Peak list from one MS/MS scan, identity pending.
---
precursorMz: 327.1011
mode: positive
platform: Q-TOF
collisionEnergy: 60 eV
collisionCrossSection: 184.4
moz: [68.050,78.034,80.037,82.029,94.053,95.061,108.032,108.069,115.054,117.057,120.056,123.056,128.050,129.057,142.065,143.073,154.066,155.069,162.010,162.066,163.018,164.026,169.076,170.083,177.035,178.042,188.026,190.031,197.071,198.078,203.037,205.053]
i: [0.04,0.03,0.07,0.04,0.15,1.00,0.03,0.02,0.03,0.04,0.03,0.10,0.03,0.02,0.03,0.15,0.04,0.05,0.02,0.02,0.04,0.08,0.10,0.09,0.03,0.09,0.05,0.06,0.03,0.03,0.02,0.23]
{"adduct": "[M+H]+", "formula": "C17H15ClN4O", "smiles": "Cc1cc(C(=O)N2CCn3c(cc4cc(Cl)ccc43)C2)cnn1"}
